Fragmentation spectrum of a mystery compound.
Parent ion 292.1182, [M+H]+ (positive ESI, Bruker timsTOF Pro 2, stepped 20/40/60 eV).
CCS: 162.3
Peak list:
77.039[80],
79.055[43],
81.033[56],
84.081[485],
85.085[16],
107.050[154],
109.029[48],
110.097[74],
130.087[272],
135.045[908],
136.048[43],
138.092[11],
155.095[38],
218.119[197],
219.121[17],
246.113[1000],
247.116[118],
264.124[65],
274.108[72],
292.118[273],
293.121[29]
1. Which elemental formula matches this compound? C15H17NO5
2. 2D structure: O=C(O)C1CCCCN1C(=O)C1COc2ccccc2O1
